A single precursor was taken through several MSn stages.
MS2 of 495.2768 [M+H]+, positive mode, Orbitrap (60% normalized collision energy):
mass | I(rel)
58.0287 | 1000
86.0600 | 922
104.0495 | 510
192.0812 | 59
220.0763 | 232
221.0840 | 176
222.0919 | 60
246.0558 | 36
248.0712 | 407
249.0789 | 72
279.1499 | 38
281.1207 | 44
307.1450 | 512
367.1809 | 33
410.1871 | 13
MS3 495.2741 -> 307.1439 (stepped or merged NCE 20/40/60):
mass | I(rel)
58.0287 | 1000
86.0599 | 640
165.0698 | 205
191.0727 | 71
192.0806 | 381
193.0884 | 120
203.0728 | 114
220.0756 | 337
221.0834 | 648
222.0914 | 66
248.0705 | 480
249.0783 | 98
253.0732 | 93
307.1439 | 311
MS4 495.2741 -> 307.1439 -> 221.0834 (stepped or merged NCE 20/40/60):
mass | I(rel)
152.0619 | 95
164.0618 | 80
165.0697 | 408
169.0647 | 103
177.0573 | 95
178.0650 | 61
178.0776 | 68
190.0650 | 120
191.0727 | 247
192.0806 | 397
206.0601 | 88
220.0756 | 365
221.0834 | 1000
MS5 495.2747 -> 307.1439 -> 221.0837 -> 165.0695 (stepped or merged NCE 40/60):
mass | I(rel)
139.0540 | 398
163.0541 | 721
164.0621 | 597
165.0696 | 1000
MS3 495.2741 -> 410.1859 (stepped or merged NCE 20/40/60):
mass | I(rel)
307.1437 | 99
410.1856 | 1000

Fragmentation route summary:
C31H35N4O2+ -(C5H11N)-> C26H24N3O2+
Determine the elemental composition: C31H34N4O2
Give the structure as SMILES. c1(CN2CCCCC2)ccc(N=C(c2ccccc2)c2c(O)[nH]c3cc(C(=O)N(C)CC)ccc23)cc1
